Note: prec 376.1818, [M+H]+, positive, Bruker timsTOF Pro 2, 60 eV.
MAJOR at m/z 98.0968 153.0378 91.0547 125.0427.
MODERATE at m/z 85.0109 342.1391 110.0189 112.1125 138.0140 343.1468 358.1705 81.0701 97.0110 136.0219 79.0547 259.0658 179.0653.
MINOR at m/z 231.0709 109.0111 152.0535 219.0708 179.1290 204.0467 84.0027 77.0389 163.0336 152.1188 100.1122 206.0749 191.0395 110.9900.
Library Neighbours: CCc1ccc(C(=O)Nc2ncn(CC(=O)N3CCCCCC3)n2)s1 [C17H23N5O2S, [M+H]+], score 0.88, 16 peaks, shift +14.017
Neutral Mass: 375.1729
Candidate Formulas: C15H24ClF2N7 (-1.2 ppm), C18H25N5O2S (+4.3 ppm), C21H27FNO2P (-4.9 ppm), C10H29N7O4S2 (+6.1 ppm), C18H28F2NO3P (-7.9 ppm); 67 CHNOPSFCl formulas within 10 ppm
Formula: C18H25N5O2S
Precursor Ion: C18H26N5O2S+
Fragments: 342.1391 C17H20N5OS+; 153.0378 C8H9OS+; 125.0427 C7H9S+; 98.0968 C6H12N+; 85.0109 C4H5S+
Groups: amide, thiophene
Smiles: CC(C)c1ccc(C(=O)Nc2ncn(CC(=O)N3CCCCCC3)n2)s1
Name: N-{1-[2-(azepan-1-yl)-2-oxoethyl]-1H-1,2,4-triazol-3-yl}-5-(propan-2-yl)thiophene-2-carboxamide
